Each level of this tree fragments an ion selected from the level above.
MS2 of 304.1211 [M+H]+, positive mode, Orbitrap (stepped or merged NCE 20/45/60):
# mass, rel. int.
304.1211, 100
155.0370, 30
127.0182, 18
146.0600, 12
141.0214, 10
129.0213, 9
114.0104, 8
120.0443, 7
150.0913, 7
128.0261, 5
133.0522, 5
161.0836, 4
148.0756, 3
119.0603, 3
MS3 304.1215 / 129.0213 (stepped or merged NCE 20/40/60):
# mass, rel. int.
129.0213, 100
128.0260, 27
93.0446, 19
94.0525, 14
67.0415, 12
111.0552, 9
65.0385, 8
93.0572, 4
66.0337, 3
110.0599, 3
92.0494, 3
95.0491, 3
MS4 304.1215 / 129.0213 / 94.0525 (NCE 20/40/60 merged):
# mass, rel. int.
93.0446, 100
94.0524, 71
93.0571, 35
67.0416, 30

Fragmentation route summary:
C16H19ClN3O+, minus C11H13NO gives C5H6ClN2+, minus Cl gives C5H6N2+
FORMULA: C16H18ClN3O
SMILES: COc1ccccc1N1CCN(c2ccncc2Cl)CC1
